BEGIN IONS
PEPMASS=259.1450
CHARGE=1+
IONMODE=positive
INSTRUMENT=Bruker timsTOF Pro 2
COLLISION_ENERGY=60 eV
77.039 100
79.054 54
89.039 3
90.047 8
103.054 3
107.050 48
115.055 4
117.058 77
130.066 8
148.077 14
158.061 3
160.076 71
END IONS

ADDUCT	[M+H-H2O]+
NEUTRAL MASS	276.1474
CANDIDATE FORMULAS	C15H20N2O3 (+3.2 ppm), C9H21N6O2P (+7.0 ppm), C12H24N2O3S (-9.0 ppm); 15 CHNOPSFCl formulas within 10 ppm
FORMULA	C15H20N2O3
GROUPS	amide; benzene ring
SMILES	CC(C)(C)NC(=O)CNC(=O)c1ccc2c(c1)COC2
NAME	N-tert-butyl-2-[(1,3-dihydro-2-benzofuran-5-yl)formamido]acetamide
